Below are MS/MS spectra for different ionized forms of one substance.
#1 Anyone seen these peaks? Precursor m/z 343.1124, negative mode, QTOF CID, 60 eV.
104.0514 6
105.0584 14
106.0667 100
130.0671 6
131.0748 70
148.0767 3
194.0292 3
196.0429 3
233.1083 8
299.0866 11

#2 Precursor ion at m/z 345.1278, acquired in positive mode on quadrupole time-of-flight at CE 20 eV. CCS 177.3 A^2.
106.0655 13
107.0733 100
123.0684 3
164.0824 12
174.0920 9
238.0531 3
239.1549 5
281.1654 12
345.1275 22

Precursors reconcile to 344.1197 from 343.1124 as [M-H]-; 344.1205 from 345.1278 as [M+H]+.
FORMULA	C18H20N2O3S
FRAGMENTS	from the [M-H]- precursor, 299.0866 C16H15N2O2S-, 131.0748 C9H9N-, 106.0667 C7H8N-, 105.0584 C7H7N-, 104.0514 C7H6N-
SMILES	CC(=O)N1CCCc2ccc(S(=O)(=O)Nc3ccc(C)cc3)cc21
NAME	1-acetyl-N-(4-methylphenyl)-1,2,3,4-tetrahydroquinoline-7-sulfonamide
